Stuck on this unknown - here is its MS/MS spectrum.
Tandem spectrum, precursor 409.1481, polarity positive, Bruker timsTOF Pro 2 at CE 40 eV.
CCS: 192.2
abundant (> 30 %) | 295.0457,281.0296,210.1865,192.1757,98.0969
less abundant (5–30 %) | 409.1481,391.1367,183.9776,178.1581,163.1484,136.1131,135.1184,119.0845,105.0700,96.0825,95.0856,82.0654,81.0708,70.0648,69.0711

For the [M+H]+ case the neutral comes to 409.1481 - 1.0073 = 408.1408 Da.
Allowing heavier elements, C20H29BrN2O2 fits at -1.0 ppm (RDBE 7).
Product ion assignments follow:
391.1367 C20H28BrN2O+, loss of water (H2O)
295.0457 C13H16BrN2O+, loss of C7H14O
281.0296 C12H14BrN2O+, loss of C8H16O
210.1865 C13H24NO+, loss of C7H6BrNO
192.1757 C13H22N+, loss of C7H8BrNO2
105.0700 C8H9+, loss of C12H21BrN2O2
98.0969 C6H12N+, loss of C14H18BrNO2
Our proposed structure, CC1CCC(O)C(C2CCCCN2CC(=O)Nc2ccccc2Br)C1, matches the formula C20H29BrN2O2.
